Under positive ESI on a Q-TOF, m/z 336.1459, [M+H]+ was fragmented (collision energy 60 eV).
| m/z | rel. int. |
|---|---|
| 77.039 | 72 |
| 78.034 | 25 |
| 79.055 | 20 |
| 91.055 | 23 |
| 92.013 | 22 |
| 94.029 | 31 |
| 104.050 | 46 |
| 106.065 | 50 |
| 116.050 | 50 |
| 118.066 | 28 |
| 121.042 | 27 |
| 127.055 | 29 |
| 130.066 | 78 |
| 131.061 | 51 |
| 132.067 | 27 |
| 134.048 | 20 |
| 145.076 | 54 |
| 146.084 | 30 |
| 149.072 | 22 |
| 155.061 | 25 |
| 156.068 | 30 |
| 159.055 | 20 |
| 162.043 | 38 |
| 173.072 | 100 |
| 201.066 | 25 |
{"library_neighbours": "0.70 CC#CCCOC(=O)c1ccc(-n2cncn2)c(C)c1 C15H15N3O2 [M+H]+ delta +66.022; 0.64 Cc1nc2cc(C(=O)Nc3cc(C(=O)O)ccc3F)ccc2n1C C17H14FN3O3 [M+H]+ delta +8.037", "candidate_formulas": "C18H17N5O2 (+1.2 ppm), C10H21N7O4S (+3.1 ppm), C18H22FNO2S (+9.2 ppm), C10H18FN7O5 (+9.8 ppm); 49 CHNOPSFCl formulas within 10 ppm", "formula": "C18H17N5O2", "fragments": "173.072 C10H9N2O+, 156.068 C10H8N2+, 146.084 C9H10N2+, 145.076 C9H9N2+, 131.061 C8H7N2+", "groups": "amide, nitrile, pyridine", "smiles": "CCc1cc(C(=O)Nc2ccncc2C#N)c2c(C(C)C)noc2n1"}
